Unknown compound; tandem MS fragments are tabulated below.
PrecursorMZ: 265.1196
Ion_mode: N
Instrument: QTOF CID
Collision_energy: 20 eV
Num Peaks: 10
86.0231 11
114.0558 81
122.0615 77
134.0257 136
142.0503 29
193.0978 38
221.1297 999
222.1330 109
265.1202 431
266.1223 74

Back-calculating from [M-H]-, 265.1196 + 1.0073 yields a neutral mass of 266.1269 Da.
We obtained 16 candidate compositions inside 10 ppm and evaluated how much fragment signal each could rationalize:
C13H18N2O4 +0.8 ppm, 88%
C10H19FN2O5 -3.5 ppm, 80%
C8H19ClN6O2 +4.0 ppm, 75%
C7H19N6O3P +4.7 ppm, 79%
C11H23O5P -5.4 ppm, 67%
best_formula=C13H18N2O4 ppm_error=+0.8 rdbe=6
Main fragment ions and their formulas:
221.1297 C12H17N2O2-, loss of carbon dioxide (CO2)
193.0978 C10H13N2O2-, loss of C3H4O2
134.0257 C7H4NO2-, loss of C6H13NO2
122.0615 C7H8NO-, loss of C6H9NO3
114.0558 C5H8NO2-, loss of C8H9NO2
Bond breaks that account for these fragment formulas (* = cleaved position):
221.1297 *CN(CC)CC(=O)Nc1cccc(OC)c1
134.0257 *Oc1cccc(NC(*)=O)c1
122.0615 *Nc1cccc(OC)c1
114.0558 *CN(CC)CC(=O)O
Matched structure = 2-[ethyl({[(3-methoxyphenyl)carbamoyl]methyl})amino]acetic acid, C13H18N2O4, CCN(CC(=O)O)CC(=O)Nc1cccc(OC)c1
